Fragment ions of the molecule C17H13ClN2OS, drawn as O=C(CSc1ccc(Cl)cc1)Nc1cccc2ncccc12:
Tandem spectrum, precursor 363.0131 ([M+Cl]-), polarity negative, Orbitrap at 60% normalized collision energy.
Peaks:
++ 5–30 %: m/z 143.0607 [C9H7N2-] 160.0219 182.9671 [C8H4ClOS-]
+++ > 30 %: m/z 142.9720 [C6H4ClS-] 156.9876 [C7H6ClS-]
